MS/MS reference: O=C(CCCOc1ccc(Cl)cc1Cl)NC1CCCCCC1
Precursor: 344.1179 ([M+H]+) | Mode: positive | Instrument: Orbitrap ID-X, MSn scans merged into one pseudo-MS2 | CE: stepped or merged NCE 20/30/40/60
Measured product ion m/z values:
86.0598	100
182.1540	52
344.1177	38
55.0541	21
44.0130	14
114.1276	8
43.0541	7
69.0333	5
41.0385	4
230.9977	4
97.1010	4
248.0240	3
